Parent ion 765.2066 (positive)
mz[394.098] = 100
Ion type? [2M+Na]+. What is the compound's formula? C19H15F2N3O3. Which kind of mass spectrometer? Bruker timsTOF Pro 2. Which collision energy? 20/40/60 eV combined. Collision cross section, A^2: 269.7.
